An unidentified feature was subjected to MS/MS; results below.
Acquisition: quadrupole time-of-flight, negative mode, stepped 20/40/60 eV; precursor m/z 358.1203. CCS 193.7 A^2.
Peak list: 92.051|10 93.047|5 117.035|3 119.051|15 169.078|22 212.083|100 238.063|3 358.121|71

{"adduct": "[M-H]-", "neutral_mass": "359.1270", "precursor_ion": "C21H16N3O3-", "fragments": "212.083 C12H10N3O-, 169.078 C11H9N2-, 119.051 C8H7O-, 93.047 C5H5N2-, 92.051 C6H6N-", "formula": "C21H17N3O3", "rdbe": "15", "groups": "amide; benzene ring; pyridine", "smiles": "O=C(Nc1ccncc1)c1cccc(NC(=O)C2Cc3ccccc3O2)c1"}
